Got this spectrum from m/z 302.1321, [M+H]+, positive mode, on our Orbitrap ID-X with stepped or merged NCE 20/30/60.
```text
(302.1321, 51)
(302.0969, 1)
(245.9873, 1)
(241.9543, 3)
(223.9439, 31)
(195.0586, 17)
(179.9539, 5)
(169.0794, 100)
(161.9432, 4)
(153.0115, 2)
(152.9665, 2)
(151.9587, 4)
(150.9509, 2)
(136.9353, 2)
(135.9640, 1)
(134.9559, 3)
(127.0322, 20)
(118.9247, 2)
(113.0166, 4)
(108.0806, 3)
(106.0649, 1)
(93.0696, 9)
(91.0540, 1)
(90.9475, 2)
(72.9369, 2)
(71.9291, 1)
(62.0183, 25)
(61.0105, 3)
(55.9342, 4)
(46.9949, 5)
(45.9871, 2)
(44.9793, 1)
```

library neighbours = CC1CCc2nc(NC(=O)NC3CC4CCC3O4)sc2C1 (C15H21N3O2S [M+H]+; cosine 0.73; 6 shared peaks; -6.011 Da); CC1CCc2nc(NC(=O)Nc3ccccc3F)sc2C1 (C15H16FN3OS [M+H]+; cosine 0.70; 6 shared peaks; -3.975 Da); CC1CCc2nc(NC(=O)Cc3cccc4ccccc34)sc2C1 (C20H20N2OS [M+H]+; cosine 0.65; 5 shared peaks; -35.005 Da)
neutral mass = 301.1249
candidate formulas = C16H19N3OS (-0.2 ppm), C10H18F3N3O4 (-0.4 ppm), C13H20FN3O2S (-4.0 ppm), C11H14F3N7 (-4.8 ppm); 15 CHNOPSFCl formulas within 5 ppm
formula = C16H19N3OS
fragments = 195.0586 C9H11N2OS+; 169.0794 C8H13N2S+; 127.0322 C5H7N2S+
groups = urea, benzene ring, thiazole
smiles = Cc1ccc(NC(=O)Nc2nc3c(s2)CC(C)CC3)cc1
name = 1-(4-methylphenyl)-3-(6-methyl-4,5,6,7-tetrahydro-1,3-benzothiazol-2-yl)urea
